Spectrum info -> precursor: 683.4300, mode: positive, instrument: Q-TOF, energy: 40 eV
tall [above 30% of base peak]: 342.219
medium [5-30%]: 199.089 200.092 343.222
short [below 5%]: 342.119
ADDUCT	[2M+H]+
FORMULA	C20H27N3O2
SMILES	c1(-n2nc(C)cc2C)ccc(C(=O)NCC2CC(C)OC(C)C2)cc1
